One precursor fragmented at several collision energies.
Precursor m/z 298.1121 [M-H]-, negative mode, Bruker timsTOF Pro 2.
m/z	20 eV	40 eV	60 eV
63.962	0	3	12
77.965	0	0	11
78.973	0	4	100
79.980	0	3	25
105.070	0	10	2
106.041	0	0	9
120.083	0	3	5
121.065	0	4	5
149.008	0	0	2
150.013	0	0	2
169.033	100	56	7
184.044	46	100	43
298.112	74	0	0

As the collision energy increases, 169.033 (C8H9O2S-) gives way to 78.973 (HNO2S-) as the dominant ion.
Fragments	184.044 C8H10NO2S-, 169.033 C8H9O2S-, 105.070 C8H9-, 79.980 H2NO2S-, 78.973 HNO2S-, 77.965 NO2S-, 63.962 O2S-
Formula	C14H21NO4S
Smiles	CCc1ccccc1S(=O)(=O)NC(CC(C)C)C(=O)O
Name	(2S)-2-(2-ethylbenzenesulfonamido)-4-methylpentanoic acid
